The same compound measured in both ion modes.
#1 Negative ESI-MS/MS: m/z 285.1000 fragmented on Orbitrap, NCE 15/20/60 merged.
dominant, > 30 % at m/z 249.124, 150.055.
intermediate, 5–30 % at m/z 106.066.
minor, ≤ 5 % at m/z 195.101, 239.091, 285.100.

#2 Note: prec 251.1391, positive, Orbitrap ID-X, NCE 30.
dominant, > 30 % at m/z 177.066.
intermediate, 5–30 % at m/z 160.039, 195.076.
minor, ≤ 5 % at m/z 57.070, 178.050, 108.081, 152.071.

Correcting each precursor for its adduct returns 250.1306 from 285.1000 as [M+Cl]-, 250.1318 from 251.1391 as [M+H]+.
1. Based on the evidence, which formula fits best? C13H18N2O3
2. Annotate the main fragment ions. from the [M+H]+ precursor, 195.076 C9H11N2O3+, 177.066 C9H9N2O2+, 160.039 C9H6NO2+, 57.070 C4H9+
3. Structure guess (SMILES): Cc1ccc(C(=O)O)cc1NC(=O)NC(C)(C)C
